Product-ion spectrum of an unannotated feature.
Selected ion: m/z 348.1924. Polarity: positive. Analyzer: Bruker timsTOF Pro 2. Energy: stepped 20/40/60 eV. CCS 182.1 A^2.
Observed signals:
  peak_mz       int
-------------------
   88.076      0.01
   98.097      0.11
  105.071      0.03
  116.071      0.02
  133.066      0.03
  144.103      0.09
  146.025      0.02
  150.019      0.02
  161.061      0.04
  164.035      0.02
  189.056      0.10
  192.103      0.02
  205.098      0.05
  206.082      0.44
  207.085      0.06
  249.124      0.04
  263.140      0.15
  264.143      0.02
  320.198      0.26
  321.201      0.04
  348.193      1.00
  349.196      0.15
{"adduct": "[M+H]+", "neutral_losses": "CO (carbon monoxide) to 320.198", "formula": "C18H25N3O4", "smiles": "CCC1C(=O)NCCCN1C(=O)c1coc2c1C(=O)NCC(C)(C)C2"}
